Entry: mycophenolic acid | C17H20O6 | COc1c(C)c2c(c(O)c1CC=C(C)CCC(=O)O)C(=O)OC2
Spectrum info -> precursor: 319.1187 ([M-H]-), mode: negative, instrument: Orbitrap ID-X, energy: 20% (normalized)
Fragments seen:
tall: [319.1179]
medium: [275.1282 287.0919]
short: [179.0344 191.0345 207.0656 243.1019]
